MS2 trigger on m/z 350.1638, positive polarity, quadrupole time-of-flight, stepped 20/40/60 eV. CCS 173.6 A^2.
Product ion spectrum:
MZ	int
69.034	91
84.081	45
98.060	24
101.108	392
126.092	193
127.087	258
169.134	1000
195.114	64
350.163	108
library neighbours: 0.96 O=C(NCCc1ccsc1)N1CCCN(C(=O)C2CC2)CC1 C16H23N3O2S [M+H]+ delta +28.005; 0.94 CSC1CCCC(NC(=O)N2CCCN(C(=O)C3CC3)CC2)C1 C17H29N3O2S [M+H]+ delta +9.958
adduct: [M+H]+
candidate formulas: C11H23F4N5OS (+1.7 ppm), C18H24ClN3O2 (+2.3 ppm), C13H25Cl2N7 (+4.8 ppm); 52 CHNOPSFCl formulas within 10 ppm
formula: C18H24ClN3O2
smiles: C(=O)(NCCc1ccccc1Cl)N1CCCN(C(=O)C2CC2)CC1
